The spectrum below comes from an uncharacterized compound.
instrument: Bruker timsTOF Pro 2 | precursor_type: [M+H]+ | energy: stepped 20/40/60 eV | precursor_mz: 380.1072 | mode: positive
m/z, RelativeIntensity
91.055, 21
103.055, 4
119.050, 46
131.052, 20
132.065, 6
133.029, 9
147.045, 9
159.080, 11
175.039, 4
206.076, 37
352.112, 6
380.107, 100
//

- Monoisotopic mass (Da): 379.0991
- Give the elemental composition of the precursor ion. C20H18N3O3S+
- Suggest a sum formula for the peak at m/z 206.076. C10H12N3S+
- Candidate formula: C20H17N3O3S
- Identify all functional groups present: lactone; amide; thioether; benzene ring; pyrazole
- SMILES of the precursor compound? CSc1cnn(-c2ccccc2)c1NC(=O)C1Cc2ccccc2C(=O)O1
- What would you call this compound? N-[4-(methylsulfanyl)-1-phenyl-1H-pyrazol-5-yl]-1-oxo-3,4-dihydro-1H-2-benzopyran-3-carboxamide
